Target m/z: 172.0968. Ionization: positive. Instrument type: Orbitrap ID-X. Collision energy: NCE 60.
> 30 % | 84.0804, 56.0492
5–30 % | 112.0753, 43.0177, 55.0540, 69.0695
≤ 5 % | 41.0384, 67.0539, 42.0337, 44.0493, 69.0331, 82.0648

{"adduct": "[M+H]+", "precursor_ion": "C8H14NO3+", "fragments": "112.0753 C6H10NO+, 84.0804 C5H10N+, 56.0492 C3H6N+", "formula": "C8H13NO3", "rdbe": "3", "smiles": "CC(=O)N1CCCC(C(=O)O)C1"}
